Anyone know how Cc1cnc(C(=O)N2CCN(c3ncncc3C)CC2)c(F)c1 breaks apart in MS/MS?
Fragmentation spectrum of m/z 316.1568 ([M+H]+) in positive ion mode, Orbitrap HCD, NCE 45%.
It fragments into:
No.,m/z,int
1,136.087,100
2,156.045,97
3,128.051,87
4,207.093,57
5,181.077,44
6,316.157,22
7,137.051,18
8,177.082,7
9,138.035,5
10,109.076,4
11,70.065,4
12,273.115,4
13,162.103,3
14,110.040,3
15,138.071,3
16,206.109,2
17,177.113,2
